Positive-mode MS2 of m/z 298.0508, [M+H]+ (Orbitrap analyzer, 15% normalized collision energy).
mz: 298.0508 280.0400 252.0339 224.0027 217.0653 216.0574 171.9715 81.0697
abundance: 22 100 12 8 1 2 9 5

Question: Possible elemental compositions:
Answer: C13H13Cl2N3O (-0.1 ppm), C8H10ClF2N5O3 (-1.7 ppm), C11H8F5NO3 (+3.7 ppm); 27 CHNOPSFCl formulas within 5 ppm
Question: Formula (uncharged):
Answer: C13H13Cl2N3O
Question: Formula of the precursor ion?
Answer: C13H14Cl2N3O+
Question: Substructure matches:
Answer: alcohol; benzene ring; aryl chloride
Question: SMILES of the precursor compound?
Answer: OC1(Cc2cn(-c3ccc(Cl)c(Cl)c3)nn2)CCC1
